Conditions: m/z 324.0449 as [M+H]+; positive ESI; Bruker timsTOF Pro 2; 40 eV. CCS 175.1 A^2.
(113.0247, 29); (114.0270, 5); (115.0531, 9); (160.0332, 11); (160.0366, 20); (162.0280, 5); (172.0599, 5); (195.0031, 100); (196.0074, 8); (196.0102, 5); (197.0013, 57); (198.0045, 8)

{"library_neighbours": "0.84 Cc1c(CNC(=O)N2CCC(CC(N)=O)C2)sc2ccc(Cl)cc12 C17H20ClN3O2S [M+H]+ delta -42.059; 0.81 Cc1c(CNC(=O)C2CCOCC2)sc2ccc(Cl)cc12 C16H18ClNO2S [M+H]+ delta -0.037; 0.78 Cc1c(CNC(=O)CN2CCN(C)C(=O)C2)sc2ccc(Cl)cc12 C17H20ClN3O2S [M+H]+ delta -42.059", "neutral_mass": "323.0383", "formula": "C15H14ClNO3S", "fragments": "195.0031 C10H8ClS+; 160.0332 C10H8S+; 113.0247 C5H5O3+", "rdbe": "9", "smiles": "Cc1c(CNC(=O)C2(C(=O)O)CC2)sc2ccc(Cl)cc12"}
